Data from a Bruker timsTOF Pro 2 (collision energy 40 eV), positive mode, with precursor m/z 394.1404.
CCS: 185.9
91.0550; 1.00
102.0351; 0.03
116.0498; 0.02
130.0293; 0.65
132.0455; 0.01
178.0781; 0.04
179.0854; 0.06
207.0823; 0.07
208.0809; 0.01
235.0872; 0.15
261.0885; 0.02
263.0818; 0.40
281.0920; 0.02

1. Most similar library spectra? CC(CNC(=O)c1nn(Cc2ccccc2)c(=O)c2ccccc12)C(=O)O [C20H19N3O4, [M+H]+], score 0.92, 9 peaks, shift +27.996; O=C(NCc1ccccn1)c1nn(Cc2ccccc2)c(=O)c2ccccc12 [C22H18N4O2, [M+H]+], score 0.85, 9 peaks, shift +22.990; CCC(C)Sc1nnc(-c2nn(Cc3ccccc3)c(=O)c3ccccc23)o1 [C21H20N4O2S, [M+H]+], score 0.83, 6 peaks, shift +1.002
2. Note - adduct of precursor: [M+H]+
3. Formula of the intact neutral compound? C21H19N3O5
4. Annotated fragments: 263.0818 C16H11N2O2+; 235.0872 C15H11N2O+; 130.0293 C8H4NO+; 91.0550 C7H7+
5. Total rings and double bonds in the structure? 14
6. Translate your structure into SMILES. O=C(O)C1CN(C(=O)c2nn(Cc3ccccc3)c(=O)c3ccccc23)CCO1
